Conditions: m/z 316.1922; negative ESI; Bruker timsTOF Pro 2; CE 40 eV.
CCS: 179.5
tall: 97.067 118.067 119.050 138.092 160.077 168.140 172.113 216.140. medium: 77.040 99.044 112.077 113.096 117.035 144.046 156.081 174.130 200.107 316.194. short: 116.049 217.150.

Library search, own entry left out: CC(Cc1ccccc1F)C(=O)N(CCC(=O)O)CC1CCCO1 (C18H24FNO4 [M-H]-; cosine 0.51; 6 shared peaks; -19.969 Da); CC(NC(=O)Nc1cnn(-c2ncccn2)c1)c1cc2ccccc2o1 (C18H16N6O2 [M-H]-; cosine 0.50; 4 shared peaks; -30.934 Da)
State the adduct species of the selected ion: [M-H]-
Formula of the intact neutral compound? C19H27NO3
Annotate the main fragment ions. 216.140 C14H18NO-; 172.113 C12H14N-; 168.140 C10H18NO-; 160.077 C10H10NO-; 97.067 C6H9O-
Annotation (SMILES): CC(C)(CC(=O)O)CC(=O)N1CC(C)(C)CC1c1ccccc1
